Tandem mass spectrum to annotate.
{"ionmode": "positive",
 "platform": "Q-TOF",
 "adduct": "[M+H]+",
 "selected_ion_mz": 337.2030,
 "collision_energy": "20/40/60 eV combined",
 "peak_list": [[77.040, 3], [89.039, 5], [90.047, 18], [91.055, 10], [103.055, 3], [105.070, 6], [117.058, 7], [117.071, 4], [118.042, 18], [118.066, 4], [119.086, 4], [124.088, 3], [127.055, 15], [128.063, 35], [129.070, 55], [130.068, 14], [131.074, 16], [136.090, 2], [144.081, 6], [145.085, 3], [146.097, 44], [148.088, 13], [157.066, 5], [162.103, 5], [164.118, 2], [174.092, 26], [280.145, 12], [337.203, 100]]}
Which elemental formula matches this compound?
C20H24N4O
Structural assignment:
Cc1cc(C)nc(N(Cc2ccc(C(=O)NC3CC3)cc2)C2CC2)n1
